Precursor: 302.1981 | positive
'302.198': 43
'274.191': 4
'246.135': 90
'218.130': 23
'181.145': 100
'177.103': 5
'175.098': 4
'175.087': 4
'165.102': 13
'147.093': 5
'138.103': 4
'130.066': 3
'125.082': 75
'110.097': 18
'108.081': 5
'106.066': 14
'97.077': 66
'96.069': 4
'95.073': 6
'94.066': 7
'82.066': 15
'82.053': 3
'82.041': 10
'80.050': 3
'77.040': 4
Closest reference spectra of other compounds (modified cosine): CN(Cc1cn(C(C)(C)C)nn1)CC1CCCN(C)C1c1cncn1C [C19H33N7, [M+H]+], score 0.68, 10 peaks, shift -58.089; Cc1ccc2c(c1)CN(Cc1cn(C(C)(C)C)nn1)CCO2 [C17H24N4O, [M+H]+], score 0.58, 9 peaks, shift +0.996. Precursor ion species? [M+H]+. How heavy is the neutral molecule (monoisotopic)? 301.1903. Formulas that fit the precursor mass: C8H25ClFN9 (+0.9 ppm), C16H23N5O (+1.9 ppm), C14H28N3O2P (-3.6 ppm), C11H23F4N5 (+6.2 ppm); 10 CHNOPSFCl formulas within 10 ppm. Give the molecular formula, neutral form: C16H23N5O. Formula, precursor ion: C16H24N5O+. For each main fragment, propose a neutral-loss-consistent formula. 246.135 C12H16N5O+; 181.145 C9H17N4+; 125.082 C5H9N4+. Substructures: amide; tertiary amine; benzene ring. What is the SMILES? C(=O)(CN(C)Cc1cn(C(C)(C)C)nn1)Nc1ccccc1. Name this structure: 2-{[(1-tert-butyl-1H-1,2,3-triazol-4-yl)methyl](methyl)amino}-N-phenylacetamide. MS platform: Bruker timsTOF Pro 2. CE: stepped 20/40/60 eV. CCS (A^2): 179.1.
